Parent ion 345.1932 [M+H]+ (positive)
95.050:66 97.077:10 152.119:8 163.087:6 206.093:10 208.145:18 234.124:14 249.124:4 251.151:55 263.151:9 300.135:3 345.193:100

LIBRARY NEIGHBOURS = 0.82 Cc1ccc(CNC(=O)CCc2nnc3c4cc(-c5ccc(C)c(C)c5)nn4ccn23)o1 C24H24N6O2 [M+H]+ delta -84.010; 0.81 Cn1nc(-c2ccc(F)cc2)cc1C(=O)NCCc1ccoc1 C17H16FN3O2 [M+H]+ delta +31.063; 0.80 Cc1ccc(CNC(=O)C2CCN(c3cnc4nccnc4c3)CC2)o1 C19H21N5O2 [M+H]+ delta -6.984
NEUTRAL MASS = 344.1848
FORMULA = C18H24N4O3
SMILES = CCN1C(=O)CC(C(=O)NCc2ccc(C)o2)C1c1nccn1CC
INSTRUMENT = Bruker timsTOF Pro 2
COLLISION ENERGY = 20 eV
CCS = 188.2
